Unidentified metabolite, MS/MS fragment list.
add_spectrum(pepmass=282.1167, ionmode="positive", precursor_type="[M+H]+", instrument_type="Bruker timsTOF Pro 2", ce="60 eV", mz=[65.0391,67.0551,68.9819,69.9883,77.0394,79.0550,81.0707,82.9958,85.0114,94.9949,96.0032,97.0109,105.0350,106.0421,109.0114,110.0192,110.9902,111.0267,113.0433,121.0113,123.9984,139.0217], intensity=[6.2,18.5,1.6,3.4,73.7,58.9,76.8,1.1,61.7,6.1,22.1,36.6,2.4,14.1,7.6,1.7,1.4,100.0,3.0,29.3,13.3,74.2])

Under [M+H]+, neutral M equals 282.1167 - 1.0073 = 281.1094 Da.
Formula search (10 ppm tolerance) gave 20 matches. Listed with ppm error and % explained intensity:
C14H19NO3S +3.1 ppm, 100%
C12H16FN5S -5.8 ppm, 95%
C8H20N5O2PS +6.7 ppm, 95%
C7H16FN7O2S +8.5 ppm, 95%
The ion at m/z 123.9984 discriminates the candidates: C14H19NO3S gives C6H4OS+, while C12H16FN5S offers no subformula.
Preferred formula C14H19NO3S -- +3.1 ppm, RDBE 6, strongest fragment support.
MS2 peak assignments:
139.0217 C7H7OS+, loss of C7H13NO2
121.0113 C7H5S+, loss of C7H15NO3
111.0267 C6H7S+, loss of C8H13NO3
97.0109 C5H5S+, loss of C9H15NO3
96.0032 C5H4S+, loss of C9H16NO3
85.0114 C4H5S+, loss of C10H15NO3
81.0707 C6H9+, loss of C8H11NO3S
79.0550 C6H7+, loss of C8H13NO3S
77.0394 C6H5+, loss of C8H15NO3S
ID: CCc1ccsc1C(=O)NC1CCC(C(=O)O)CC1  FORMULA: C14H19NO3S
